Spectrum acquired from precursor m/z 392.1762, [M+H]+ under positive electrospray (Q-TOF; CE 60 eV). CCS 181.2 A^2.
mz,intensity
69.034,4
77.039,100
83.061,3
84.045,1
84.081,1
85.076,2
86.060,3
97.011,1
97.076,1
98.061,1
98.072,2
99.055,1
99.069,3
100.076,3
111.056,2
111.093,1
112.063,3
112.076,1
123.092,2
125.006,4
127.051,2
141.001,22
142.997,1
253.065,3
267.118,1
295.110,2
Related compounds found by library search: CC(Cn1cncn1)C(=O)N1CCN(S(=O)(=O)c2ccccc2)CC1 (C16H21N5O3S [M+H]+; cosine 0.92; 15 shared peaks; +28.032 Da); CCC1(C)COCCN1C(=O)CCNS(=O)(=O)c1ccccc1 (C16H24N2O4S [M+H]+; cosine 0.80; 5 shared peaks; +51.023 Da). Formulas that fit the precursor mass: C18H25N5O3S (+2.8 ppm), C12H27F2N5O5S (-3.0 ppm), C19H18FN9 (+5.1 ppm); 97 CHNOPSFCl formulas within 10 ppm. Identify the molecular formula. C18H25N5O3S. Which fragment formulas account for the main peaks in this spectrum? 253.065 C11H13N2O3S+, 141.001 C6H5O2S+, 125.006 C6H5OS+, 100.076 C5H10NO+, 86.060 C4H8NO+, 77.039 C6H5+, 69.034 C4H5O+. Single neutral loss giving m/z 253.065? C7H13N3. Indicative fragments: 77.039 = phenyl. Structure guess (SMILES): Cc1nc(C)n(CC(C)C(=O)N2CCN(S(=O)(=O)c3ccccc3)CC2)n1.
